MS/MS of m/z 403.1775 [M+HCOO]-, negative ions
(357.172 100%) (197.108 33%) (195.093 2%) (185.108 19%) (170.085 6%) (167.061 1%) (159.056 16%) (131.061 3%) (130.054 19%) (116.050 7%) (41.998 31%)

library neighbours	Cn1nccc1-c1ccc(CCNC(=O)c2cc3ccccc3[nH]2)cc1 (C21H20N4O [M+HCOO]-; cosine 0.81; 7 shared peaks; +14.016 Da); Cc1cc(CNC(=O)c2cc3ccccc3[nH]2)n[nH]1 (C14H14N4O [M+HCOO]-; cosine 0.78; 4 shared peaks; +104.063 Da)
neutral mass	358.1794
formula	C22H22N4O
precursor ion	C23H23N4O3-
rdbe	14
smiles	Cc1cc(C#N)ccc1C(=O)N1CCC(Cc2nc3ccccc3[nH]2)CC1
instrument	Orbitrap ID-X, MSn scans merged into one pseudo-MS2
collision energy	NCE 15/20/40/60 merged
